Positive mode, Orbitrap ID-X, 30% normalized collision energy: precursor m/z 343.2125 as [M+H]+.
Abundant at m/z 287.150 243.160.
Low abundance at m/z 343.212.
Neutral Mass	342.2056
Formula	C19H26N4O2
Precursor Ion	C19H27N4O2+
Neutral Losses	C4H8 (butene) to 287.150; C5H8O2 (a Boc group, as isobutene + CO2) to 243.160
Smiles	Cc1cc(N2CCN(C(=O)OC(C)(C)C)CC2)n(-c2ccccc2)n1
